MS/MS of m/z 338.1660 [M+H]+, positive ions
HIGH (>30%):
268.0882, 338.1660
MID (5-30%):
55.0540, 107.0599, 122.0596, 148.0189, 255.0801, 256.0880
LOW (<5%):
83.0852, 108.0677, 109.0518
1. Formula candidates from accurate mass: C12H21F6N3O (-0.5 ppm), C20H20FN3O (-0.9 ppm), C14H28ClN3O2S (-1.0 ppm), C17H21F2N3O2 (-4.3 ppm), C8H23F3N7O2P (-4.7 ppm); 19 CHNOPSFCl formulas within 5 ppm
2. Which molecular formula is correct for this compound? C20H20FN3O
3. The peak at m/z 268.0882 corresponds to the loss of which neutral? C5H10
4. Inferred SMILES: CC1CCCCN1c1ccc(NC(=O)c2ccc(C#N)cc2F)cc1
5. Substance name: 4-cyano-2-fluoro-N-[4-(2-methylpiperidin-1-yl)phenyl]benzamide
6. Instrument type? Orbitrap ID-X
7. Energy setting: stepped or merged NCE 20/45/60
